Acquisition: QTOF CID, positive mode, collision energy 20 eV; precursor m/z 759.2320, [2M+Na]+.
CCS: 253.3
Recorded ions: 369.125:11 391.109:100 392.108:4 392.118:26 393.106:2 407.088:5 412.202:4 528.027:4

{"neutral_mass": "368.1206", "formula": "C17H21FN2O4S"}
